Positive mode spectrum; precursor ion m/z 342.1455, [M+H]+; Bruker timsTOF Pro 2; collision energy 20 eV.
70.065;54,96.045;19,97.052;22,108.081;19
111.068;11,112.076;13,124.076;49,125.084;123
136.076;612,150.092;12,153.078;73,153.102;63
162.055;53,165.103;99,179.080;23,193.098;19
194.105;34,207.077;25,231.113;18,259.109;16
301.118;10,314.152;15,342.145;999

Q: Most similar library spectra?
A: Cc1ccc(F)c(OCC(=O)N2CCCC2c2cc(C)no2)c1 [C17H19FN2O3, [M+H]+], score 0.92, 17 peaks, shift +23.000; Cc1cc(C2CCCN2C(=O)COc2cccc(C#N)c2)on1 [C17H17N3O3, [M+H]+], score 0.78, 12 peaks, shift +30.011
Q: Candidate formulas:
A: C18H19N3O4 (+2.0 ppm), C11H21F6N3S (+6.4 ppm), C14H15N9O2 (+9.8 ppm); 55 CHNOPSFCl formulas within 10 ppm
Q: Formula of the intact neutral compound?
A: C18H19N3O4
Q: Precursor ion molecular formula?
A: C18H20N3O4+
Q: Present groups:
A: amide, methoxy, nitrile, benzene ring, pyrrolidine
Q: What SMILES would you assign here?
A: C1CCC(c2cc(C)no2)N1C(=O)COc1ccc(C#N)cc1OC
